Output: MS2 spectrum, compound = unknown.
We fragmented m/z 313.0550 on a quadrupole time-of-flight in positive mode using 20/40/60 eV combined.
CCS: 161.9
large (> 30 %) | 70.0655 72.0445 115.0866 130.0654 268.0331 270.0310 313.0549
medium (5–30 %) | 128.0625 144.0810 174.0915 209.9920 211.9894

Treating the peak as [M+H]+ leaves a neutral of 313.0550 - 1.0073 = 312.0477 Da.
Elemental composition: C13H17BrN2O2, +1.2 ppm, RDBE 6.
Identify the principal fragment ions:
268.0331 C12H15BrNO+, loss of formamide (or NH3 + CO) (CH3NO)
130.0654 C9H8N+, loss of C4H10BrNO2
115.0866 C5H11N2O+, loss of C8H7BrO
72.0445 C3H6NO+, loss of C10H12BrNO
70.0655 C4H8N+, loss of C9H10BrNO2
Portions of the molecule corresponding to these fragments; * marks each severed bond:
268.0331 *C(C)N1CCOC(c2ccccc2Br)C1
72.0445 *C(C)C(N)=O
Candidate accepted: N1(C(C)C(N)=O)CCOC(c2ccccc2Br)C1, C13H17BrN2O2.
